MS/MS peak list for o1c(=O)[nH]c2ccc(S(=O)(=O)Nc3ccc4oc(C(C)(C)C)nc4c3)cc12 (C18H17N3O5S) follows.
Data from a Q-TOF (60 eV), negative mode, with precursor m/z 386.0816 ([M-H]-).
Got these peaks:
mz <- c(90.0114, 121.0168, 133.0171, 149.0123)
intensity <- c(6, 3, 100, 12)
